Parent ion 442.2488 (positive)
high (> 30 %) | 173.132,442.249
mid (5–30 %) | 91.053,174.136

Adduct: [M+H-H2O]+
Neutral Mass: 459.2522
Formula: C28H33N3O3
Smiles: COCc1ccc(-c2ccc(N(CC(N)C(C)OC)C(=O)C3CC3c3ccccn3)cc2)cc1
Instrument: Orbitrap ID-X
Collision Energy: 20% (normalized)
